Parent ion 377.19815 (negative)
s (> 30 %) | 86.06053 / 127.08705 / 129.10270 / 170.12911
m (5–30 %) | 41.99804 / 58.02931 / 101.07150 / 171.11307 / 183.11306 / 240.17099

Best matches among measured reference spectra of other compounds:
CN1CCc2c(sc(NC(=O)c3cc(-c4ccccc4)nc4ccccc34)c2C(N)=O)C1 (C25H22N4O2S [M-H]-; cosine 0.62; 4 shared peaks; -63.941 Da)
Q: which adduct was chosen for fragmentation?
[M-H]-
Candidate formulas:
C17H29F3N4S (-2.8 ppm), C19H27FN4O3 (-3.4 ppm), C19H32F2O3S (+3.7 ppm); 26 CHNOPSFCl formulas within 5 ppm
Anyone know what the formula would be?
C19H27FN4O3
Peak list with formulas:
129.10270 C6H13N2O-, 127.08705 C6H11N2O-, 86.06053 C4H8NO-
Inferred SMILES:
CC(C)C(=O)NCCNC(=O)C1CCCN(C(=O)Nc2ccccc2F)C1
MS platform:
Orbitrap ID-X
Which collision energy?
NCE 60
